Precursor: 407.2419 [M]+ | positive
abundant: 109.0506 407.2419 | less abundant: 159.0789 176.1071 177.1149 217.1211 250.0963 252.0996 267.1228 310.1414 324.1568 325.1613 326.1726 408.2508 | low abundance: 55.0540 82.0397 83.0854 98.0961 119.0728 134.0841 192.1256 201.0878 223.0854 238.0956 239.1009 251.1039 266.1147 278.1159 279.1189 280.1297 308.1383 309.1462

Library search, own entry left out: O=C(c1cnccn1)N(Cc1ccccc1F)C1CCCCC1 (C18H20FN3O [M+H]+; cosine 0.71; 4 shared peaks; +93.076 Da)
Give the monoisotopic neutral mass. 407.2434
Which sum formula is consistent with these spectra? C22H29N7O
Precursor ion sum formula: C22H29N7O+
Elucidated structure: Cc1cc(N2CCOCC2)ccc1Nc1nc(NC2CCCCC2)c2[nH]cnc2n1
Instrument: Orbitrap ID-X
CE: stepped or merged NCE 20/60
